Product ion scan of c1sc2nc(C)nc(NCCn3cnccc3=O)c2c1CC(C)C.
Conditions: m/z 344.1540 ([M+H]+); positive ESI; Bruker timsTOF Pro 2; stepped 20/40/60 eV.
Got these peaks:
strong (>30%): 123.056 [C6H7N2O+] 248.122 [C13H18N3S+] 344.155 [C17H22N5OS+]
medium (5-30%): 190.044 [C9H8N3S+] 204.059 [C10H10N3S+] 205.067
weak (<5%): 70.029 79.029 [C4H3N2+] 222.107 [C11H16N3S+]
